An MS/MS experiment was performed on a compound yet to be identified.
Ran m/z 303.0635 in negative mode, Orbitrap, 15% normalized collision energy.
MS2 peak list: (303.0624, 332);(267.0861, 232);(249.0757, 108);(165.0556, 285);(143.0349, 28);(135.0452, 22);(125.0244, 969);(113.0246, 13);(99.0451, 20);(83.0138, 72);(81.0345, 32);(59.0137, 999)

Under [M+Cl]-, neutral M equals 303.0635 - 34.9694 = 268.0941 Da.
11 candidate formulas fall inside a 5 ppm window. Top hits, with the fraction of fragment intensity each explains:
C8H17ClN4O4 +1.0 ppm, 55%
C11H18F2O3S -1.4 ppm, 42%
C7H17N4O5P +1.7 ppm, 65%
C13H16O6 -2.2 ppm, 88%
C14H17FO2S +2.9 ppm, 53%
Record: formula C13H16O6; mass accuracy -2.2 ppm; RDBE 6; chosen by fragment support.
Working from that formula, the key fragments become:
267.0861 C13H15O6-, loss of hydrogen chloride (ClH)
249.0757 C13H13O5-, loss of ClH3O
165.0556 C9H9O3-, loss of C4H7ClO3
125.0244 C6H5O3-, loss of C7H11ClO3
59.0137 C2H3O2-, loss of C11H13ClO4; acetate or sugar cross-ring ion
Fragments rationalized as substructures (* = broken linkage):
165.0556 *C(O)C(O)C(O)c1ccccc1
Classification: Gamma butyrolactones
Identity: (4R,5S)-4-hydroxy-5-[(1S,2R,3R)-1,2,3-trihydroxy-3-phenylpropyl]oxolan-2-one, C13H16O6, structure O=C1CC(O)C(C(O)C(O)C(O)c2ccccc2)O1.
